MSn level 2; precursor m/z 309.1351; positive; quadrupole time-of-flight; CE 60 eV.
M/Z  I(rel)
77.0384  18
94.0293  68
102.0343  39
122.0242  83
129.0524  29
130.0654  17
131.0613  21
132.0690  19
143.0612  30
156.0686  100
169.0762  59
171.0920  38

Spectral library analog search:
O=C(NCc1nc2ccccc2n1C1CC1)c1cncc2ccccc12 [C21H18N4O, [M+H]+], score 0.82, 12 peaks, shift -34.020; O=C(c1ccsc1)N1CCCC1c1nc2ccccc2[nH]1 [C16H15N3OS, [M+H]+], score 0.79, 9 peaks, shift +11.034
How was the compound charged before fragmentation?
[M+H]+
Elemental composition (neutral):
C17H16N4O2
Fragment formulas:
169.0762 C11H9N2+; 156.0686 C10H8N2+; 122.0242 C6H4NO2+; 102.0343 C7H4N+; 94.0293 C5H4NO+
What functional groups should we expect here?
amide, benzene ring, pyridine, imidazole
SMILES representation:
O=C(NCc1nc2ccccc2n1C1CC1)c1ccc(O)nc1
